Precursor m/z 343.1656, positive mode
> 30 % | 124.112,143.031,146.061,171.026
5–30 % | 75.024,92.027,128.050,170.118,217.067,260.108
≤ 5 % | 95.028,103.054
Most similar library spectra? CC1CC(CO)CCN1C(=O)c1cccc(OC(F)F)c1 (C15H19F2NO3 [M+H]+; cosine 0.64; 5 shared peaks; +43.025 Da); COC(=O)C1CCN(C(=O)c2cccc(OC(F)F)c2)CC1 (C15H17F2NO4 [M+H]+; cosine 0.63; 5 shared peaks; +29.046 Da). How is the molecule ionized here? [M+H]+. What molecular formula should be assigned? C19H22N2O4. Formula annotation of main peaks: 146.061 C9H8NO+; 128.050 C9H6N+; 124.112 C8H14N+. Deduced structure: O=C1CC(C(=O)N2C(C(=O)O)CC3CCCCC32)c2ccccc2N1. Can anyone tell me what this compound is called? 1-(2-oxo-1,2,3,4-tetrahydroquinoline-4-carbonyl)-octahydro-1H-indole-2-carboxylic acid. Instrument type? Bruker timsTOF Pro 2. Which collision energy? 40 eV. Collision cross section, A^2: 180.4.
